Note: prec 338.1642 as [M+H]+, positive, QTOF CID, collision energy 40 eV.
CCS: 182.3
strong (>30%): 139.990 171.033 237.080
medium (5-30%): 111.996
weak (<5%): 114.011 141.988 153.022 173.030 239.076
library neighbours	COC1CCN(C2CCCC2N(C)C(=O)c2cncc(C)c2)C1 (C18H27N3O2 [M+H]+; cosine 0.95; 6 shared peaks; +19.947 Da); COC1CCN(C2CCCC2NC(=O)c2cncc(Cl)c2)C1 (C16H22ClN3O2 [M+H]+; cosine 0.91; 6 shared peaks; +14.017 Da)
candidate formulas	C15H23N5O2S (-1.0 ppm), C17H24ClN3O2 (+3.6 ppm), C13H22F3N5S (+6.3 ppm), C10H21ClFN9O (+8.2 ppm); 38 CHNOPSFCl formulas within 10 ppm
formula	C17H24ClN3O2
groups	amide; methoxy; tertiary amine; pyridine; pyrrolidine; aryl chloride
name	5-chloro-N-[(1R,2S)-2-(3-methoxypyrrolidin-1-yl)cyclopentyl]-N-methylpyridine-3-carboxamide
smiles	n1cc(Cl)cc(C(=O)N(C)C2CCCC2N2CCC(OC)C2)c1
